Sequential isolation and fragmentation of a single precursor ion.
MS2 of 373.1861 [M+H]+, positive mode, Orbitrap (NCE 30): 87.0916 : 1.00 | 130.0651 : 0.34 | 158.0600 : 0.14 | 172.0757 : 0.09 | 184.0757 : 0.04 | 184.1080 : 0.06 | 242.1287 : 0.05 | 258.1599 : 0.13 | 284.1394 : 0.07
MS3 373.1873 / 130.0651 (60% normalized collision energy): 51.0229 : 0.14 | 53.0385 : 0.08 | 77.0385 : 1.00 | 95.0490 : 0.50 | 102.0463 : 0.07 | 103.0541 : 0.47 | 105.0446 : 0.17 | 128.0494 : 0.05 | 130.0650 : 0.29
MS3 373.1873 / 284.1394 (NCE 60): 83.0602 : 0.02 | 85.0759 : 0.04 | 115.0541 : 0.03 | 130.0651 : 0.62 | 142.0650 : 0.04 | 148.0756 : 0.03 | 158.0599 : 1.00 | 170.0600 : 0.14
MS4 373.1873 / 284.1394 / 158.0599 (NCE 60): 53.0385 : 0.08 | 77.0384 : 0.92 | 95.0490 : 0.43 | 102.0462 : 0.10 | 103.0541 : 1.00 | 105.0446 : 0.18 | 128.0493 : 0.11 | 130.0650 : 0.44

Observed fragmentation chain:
C19H25N4O4+, minus C10H17N3O4 gives C9H8N+
C19H25N4O4+, minus C3H7NO2 gives C16H18N3O2+
1. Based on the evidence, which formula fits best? C19H24N4O4
2. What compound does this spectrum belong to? N-({4-[3-(1H-indol-3-yl)propanoyl]piperazin-1-yl}carbonyl)-beta-alanine
3. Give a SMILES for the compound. O=C(O)CCNC(=O)N1CCN(C(=O)CCc2c[nH]c3ccccc23)CC1
